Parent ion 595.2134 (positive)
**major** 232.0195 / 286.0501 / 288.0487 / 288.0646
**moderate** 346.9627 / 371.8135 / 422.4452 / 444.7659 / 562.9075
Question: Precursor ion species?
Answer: [2M+H]+
Question: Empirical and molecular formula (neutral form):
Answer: C14H19NO4S
Question: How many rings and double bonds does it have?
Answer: 6
Question: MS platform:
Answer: Bruker timsTOF Pro 2
Question: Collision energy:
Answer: 40 eV
Question: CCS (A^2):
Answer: 224.4
